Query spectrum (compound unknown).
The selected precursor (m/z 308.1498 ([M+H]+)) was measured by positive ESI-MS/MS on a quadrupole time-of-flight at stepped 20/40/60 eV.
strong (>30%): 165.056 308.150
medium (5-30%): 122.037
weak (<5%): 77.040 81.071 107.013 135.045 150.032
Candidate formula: C16H21NO5. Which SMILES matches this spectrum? COc1ccc(C(=O)NC2CCC(C(=O)O)CC2)c(OC)c1.
